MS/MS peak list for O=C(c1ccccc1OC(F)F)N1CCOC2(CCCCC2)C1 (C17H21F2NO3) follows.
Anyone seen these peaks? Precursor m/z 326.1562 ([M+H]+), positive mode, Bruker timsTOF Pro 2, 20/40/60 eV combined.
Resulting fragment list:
strong (>30%): 326.157 171.026
medium (5-30%): 123.025 306.151 212.073 121.029 232.079
